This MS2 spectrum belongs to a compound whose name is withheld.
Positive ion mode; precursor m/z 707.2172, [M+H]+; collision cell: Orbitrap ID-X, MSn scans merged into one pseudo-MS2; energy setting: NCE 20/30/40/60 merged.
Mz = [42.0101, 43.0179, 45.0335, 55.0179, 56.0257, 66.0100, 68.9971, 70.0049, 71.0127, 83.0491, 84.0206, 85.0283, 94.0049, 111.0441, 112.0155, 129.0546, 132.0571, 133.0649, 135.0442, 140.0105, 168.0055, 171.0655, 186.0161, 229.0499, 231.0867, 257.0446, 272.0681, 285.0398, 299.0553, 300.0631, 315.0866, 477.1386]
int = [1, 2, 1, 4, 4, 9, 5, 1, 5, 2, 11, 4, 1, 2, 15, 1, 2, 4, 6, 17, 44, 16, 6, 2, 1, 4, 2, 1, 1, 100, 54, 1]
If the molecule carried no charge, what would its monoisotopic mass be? 706.2109. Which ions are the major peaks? 315.0866 C17H15O6+; 300.0631 C16H12O6+; 171.0655 C8H11O4+; 168.0055 C7H4O5+; 140.0105 C6H4O4+. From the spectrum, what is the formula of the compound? C33H38O17. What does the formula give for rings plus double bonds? 15. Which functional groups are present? ester, phenol, alcohol, methoxy, glycoside, benzene ring. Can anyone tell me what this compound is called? Isolinariinn C. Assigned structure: COc1ccc(-c2cc(=O)c3c(O)c(OC)c(OC4OC(COC5OC(C)C(O)C(OC(C)=O)C5OC(C)=O)C(O)C(O)C4O)cc3o2)cc1.
